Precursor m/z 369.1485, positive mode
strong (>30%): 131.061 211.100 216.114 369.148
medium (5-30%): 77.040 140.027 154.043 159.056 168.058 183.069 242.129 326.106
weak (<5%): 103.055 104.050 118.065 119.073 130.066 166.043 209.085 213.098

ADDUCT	[M+H]+
CANDIDATE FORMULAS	C17H30ClFOS2 (+0.4 ppm), C20H21ClN4O (+2.3 ppm), C15H29O6PS (-2.8 ppm), C20H29ClS2 (+3.5 ppm); 99 CHNOPSFCl formulas within 10 ppm
FORMULA	C20H21ClN4O
FRAGMENTS	211.100 C11H16ClN2+; 154.043 C8H9ClN+; 131.061 C8H7N2+
SMILES	N1(C(=O)Cc2ccc3cn[nH]c3c2)CCCN(c2ccccc2Cl)CC1
INSTRUMENT	Bruker timsTOF Pro 2
COLLISION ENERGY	stepped 20/40/60 eV
CCS	179.8
